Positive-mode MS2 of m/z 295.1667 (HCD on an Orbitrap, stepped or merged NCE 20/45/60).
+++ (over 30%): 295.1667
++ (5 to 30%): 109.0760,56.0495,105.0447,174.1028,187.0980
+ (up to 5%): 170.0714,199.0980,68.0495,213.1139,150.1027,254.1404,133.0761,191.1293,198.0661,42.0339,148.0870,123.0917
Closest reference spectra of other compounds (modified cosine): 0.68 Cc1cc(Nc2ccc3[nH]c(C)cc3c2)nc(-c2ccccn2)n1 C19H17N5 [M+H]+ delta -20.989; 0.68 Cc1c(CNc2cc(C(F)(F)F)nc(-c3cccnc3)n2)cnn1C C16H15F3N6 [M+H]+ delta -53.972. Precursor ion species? [M+H]+. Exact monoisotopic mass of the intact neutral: 294.1593. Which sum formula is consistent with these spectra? C16H18N6. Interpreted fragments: 199.0980 C11H11N4+, 187.0980 C10H11N4+, 170.0714 C10H8N3+, 109.0760 C6H9N2+, 105.0447 C6H5N2+. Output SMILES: c1(C)nn(C)c(C)c1Nc1cc(C)nc(-c2cccnc2)n1.
